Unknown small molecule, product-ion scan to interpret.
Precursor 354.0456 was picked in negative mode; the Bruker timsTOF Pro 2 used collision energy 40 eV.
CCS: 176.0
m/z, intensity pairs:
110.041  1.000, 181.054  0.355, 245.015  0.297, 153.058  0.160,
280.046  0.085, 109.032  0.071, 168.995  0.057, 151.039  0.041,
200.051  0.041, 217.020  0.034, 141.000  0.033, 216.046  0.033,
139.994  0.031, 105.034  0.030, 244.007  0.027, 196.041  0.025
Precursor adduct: [M-H]-. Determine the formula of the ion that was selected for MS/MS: C15H13FNO6S-. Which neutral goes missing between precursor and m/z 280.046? C2H2O3. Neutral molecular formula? C15H14FNO6S. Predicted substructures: carboxylic acid, methoxy, aniline nitrogen, sulfonamide, benzene ring, aryl fluoride. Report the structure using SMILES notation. COc1cc(S(=O)(=O)Nc2ccccc2F)cc(C(=O)O)c1OC. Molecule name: 5-[(2-fluorophenyl)sulfamoyl]-2,3-dimethoxybenzoic acid.
